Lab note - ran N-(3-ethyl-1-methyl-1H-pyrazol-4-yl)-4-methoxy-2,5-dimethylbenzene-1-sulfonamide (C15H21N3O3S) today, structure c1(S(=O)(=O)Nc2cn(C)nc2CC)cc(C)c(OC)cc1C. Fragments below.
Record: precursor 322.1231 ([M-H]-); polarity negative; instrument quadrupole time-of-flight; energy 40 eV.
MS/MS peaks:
|MZ|Height|
|:-:|:-:|
|162.093|100|
|146.061|19|
|199.044|9|
|120.056|5|
|136.052|3|
|136.055|2|
CCS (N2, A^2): 178.4
